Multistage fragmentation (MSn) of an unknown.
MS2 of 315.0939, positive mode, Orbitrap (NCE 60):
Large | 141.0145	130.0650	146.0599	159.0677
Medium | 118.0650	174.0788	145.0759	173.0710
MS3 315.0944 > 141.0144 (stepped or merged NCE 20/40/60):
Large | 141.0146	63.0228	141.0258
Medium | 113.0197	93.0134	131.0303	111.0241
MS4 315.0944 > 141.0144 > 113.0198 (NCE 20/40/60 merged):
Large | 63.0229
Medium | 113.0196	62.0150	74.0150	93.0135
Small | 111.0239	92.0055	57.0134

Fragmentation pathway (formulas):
C17H13F2N2O2+ -(C10H10N2O)-> C7H3F2O+ -(CO)-> C6H3F2+
1. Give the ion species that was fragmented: [M+H]+
2. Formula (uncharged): C17H12F2N2O2
3. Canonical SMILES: O=C(NCc1ccnc(-c2ccco2)c1)c1c(F)cccc1F
4. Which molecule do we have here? 2,6-difluoro-N-{[2-(furan-2-yl)pyridin-4-yl]methyl}benzamide
